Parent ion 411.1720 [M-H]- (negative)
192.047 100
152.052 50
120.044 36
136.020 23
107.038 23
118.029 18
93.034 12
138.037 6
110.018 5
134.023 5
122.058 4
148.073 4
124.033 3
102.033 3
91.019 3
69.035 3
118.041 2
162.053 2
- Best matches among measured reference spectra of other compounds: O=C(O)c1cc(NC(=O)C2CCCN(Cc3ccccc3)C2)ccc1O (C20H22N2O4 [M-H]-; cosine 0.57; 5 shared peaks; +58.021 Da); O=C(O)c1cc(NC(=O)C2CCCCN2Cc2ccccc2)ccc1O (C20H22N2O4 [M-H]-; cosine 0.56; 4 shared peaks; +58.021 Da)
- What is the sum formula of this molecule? C23H25FN2O4
- Elemental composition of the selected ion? C23H24FN2O4-
- Major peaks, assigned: 134.023 C7H4NO2-, 124.033 C7H5FO-, 120.044 C7H6NO-, 118.029 C7H4NO-, 107.038 C6H5NO-, 93.034 C6H5O-
- Annotated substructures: amide, lactam, benzene ring, aryl fluoride
- Structure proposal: CC(NC(=O)CN1C(=O)CCOc2ccccc21)c1ccc(OCC2CC2)c(F)c1
- Which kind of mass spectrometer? Bruker timsTOF Pro 2
- Energy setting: 60 eV
- Collision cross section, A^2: 202.6
